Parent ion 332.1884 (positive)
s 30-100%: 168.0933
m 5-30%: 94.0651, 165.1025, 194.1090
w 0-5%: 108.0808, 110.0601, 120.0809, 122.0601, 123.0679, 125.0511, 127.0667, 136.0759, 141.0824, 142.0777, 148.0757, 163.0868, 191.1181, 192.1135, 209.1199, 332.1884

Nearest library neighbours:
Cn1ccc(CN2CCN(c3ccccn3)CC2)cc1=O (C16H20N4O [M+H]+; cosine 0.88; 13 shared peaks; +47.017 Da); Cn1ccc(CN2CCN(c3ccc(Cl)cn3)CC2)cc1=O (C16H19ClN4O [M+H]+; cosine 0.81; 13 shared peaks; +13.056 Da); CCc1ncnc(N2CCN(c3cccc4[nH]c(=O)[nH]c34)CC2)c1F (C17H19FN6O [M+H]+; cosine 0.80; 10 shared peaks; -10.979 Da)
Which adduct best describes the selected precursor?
[M+H]+
Determine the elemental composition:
C17H22FN5O
Which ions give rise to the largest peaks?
194.1090 C10H13FN3+, 168.0933 C8H11FN3+, 165.1025 C9H13N2O+
Substructures:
tertiary amine, pyridine, piperazine, pyrimidine, aryl fluoride
Q: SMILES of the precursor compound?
Cc1nc(C)c(F)c(N2CCN(Cc3ccn(C)c(=O)c3)CC2)n1
Which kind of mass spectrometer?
Orbitrap ID-X
Energy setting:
45% (normalized)
